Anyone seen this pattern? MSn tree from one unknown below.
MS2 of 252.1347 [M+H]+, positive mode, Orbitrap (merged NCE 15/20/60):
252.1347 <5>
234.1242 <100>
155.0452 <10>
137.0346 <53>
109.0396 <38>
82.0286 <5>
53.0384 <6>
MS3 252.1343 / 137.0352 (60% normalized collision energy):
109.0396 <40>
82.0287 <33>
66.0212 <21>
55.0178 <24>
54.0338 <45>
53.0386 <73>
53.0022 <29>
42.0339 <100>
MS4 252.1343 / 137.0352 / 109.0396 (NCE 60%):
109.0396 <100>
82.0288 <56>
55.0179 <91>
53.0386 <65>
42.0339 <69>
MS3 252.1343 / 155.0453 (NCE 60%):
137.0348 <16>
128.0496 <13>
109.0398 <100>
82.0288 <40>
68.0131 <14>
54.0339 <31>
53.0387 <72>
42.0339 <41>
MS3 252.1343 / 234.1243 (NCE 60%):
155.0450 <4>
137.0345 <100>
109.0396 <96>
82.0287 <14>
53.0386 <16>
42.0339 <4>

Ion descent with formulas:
C12H18N3O3+, minus C6H13NO gives C6H5N2O2+, minus CO gives C5H5N2O+
C12H18N3O3+, minus C6H11N gives C6H7N2O3+
C12H18N3O3+, minus H2O gives C12H16N3O2+
Question: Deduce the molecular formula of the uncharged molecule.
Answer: C12H17N3O3
Question: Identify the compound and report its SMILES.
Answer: CC1CCN(C(=O)c2c(C(=O)O)cnn2C)CC1
